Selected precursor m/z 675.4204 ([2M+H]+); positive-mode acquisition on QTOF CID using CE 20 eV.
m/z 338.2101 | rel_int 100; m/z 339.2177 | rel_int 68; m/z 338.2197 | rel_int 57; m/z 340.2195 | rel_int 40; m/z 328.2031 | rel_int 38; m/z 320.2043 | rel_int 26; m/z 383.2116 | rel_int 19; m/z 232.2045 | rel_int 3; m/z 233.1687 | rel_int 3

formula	C19H28FNO3
fragments	232.2045 C16H26N+
smiles	CC(CC(=O)NCC(C)(C)C1(O)CCOCC1)c1ccc(F)cc1
